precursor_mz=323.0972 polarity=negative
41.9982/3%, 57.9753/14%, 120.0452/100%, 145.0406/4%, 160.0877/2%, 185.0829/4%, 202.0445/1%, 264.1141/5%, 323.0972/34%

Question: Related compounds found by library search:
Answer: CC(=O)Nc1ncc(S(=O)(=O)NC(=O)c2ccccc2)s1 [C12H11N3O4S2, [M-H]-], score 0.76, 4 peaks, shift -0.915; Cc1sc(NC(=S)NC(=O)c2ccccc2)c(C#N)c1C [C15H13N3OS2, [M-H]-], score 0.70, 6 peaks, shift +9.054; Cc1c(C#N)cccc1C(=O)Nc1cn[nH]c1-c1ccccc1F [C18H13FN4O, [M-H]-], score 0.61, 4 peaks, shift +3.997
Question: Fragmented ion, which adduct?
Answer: [M-H]-
Question: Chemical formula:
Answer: C17H16N4OS
Question: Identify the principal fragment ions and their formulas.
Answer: 120.0452 C7H6NO-, 57.9753 CNS-
Question: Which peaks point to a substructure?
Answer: 41.9982 = cyanate
Question: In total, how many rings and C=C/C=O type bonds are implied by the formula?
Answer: 12
Question: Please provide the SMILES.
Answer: S=C(NC(=O)c1ccccc1)NC1=NN(c2ccccc2)CC1
Question: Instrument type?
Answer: Orbitrap ID-X
Question: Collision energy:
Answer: NCE 20%
